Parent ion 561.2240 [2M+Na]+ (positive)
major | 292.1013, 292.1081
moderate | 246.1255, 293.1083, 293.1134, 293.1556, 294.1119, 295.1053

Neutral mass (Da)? 269.1164
Formula: C15H15N3O2
MS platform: Bruker timsTOF Pro 2
Energy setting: 40 eV
Collision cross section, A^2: 243.9
